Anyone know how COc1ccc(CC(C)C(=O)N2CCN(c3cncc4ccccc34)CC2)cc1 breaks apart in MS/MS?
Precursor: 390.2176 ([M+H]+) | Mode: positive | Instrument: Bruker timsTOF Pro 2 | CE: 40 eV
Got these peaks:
strong (>30%): 121.065 [C8H9O+] 214.134 [C13H16N3+]
medium (5-30%): 149.096 [C10H13O+] 171.092 [C11H11N2+] 157.076 [C10H9N2+]
weak (<5%): 390.218 [C24H28N3O2+] 212.118 [C13H14N3+]
